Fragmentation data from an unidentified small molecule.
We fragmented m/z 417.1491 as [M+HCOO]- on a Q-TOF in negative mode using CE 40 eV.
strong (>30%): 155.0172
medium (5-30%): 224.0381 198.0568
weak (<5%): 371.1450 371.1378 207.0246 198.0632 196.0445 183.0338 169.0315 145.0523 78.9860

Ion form [M+HCOO]-; neutral M computed as 417.1491 - 44.9982 = 372.1509.
95 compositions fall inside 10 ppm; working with C20H24N2O3S (+0.4 ppm; RDBE 10).
Subformula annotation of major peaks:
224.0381 C10H10NO3S-, loss of C11H15NO2
169.0315 C8H9O2S-, loss of C13H16N2O3
155.0172 C7H7O2S-, loss of C14H18N2O3
Conclusion: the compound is c1ccccc1C1(CNC(=O)NC(C)c2ccc(S(C)(=O)=O)cc2)CC1, formula C20H24N2O3S.
